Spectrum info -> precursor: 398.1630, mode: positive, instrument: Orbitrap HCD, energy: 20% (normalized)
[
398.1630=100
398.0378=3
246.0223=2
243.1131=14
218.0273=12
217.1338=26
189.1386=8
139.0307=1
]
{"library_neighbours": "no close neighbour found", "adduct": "[M+H]+", "neutral_mass": "397.1557", "candidate_formulas": "C22H24ClN3O2 (0.0 ppm), C12H24F5N5O2S (-3.4 ppm), C11H27Cl2F2N7O2 (-3.6 ppm); 52 CHNOPSFCl formulas within 5 ppm", "formula": "C22H24ClN3O2", "name": "N-[2-(4-CHLOROPHENYL)ETHYL]-5-METHYL-6-OXO-5H,6H,6AH,7H,8H,9H,10H-PYRIDO[1,2-A]QUINOXALINE-3-CARBOXAMIDE", "smiles": "CN1C(=O)C2CCCCN2c2ccc(C(=O)NCCc3ccc(Cl)cc3)cc21"}
